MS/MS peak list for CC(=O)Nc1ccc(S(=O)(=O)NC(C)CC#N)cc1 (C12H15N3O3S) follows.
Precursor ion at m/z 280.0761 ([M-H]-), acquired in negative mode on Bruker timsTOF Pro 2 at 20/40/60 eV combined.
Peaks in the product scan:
91.0434 = 0.05
92.0510 = 0.03
118.0299 = 0.16
133.0535 = 0.52
134.0248 = 0.06
148.0769 = 0.02
149.0482 = 0.14
175.0868 = 0.02
197.0155 = 0.16
213.0346 = 0.11
239.0500 = 1.00
280.0773 = 0.13
Ion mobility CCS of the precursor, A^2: 165.0
